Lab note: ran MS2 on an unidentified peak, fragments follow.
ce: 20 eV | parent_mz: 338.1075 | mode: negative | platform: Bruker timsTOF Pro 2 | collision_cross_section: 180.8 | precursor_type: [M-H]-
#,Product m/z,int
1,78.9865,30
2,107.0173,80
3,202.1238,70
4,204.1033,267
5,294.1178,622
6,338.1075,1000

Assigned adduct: [M-H]-. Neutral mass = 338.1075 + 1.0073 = 339.1148 Da.
Tolerance 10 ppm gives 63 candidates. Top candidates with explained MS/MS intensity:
C15H19FN3O3P -0.1 ppm, 100%
C9H21N7O3S2 +0.1 ppm, 100%
C16H21NO5S +2.2 ppm, 100%
C12H20F2N3O4P -3.5 ppm, 100%
C10H19F5N3O2P +3.8 ppm, 100%
Fragment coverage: C16H21NO5S equals C9H21N7O3S2. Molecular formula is C16H21NO5S (+2.2 ppm, RDBE 7).
Major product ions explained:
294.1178 C15H20NO3S-, loss of carbon dioxide (CO2)
204.1033 C12H14NO2-, loss of C4H6O3S
202.1238 C13H16NO-, loss of C3H4O4S
107.0173 C3H7O2S-, loss of C13H13NO3
78.9865 CH3O2S-, loss of C15H17NO3
Pieces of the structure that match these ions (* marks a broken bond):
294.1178 *c1ccccc1C1CCN(C(=O)C(C)S(C)(=O)=O)CC1
204.1033 *N1CCC(c2ccccc2C(=O)O)CC1
107.0173 *C(C)S(C)(=O)=O
78.9865 *S(C)(=O)=O
Compound: CC(C(=O)N1CCC(c2ccccc2C(=O)O)CC1)S(C)(=O)=O; Formula: C16H21NO5S
